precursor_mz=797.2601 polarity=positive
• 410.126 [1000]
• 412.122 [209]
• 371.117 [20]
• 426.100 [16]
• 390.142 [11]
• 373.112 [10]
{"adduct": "[2M+Na]+", "neutral_mass": "387.1350", "formula": "C20H22ClN3O3", "instrument": "Bruker timsTOF Pro 2", "collision_energy": "40 eV", "ccs": "268.2"}
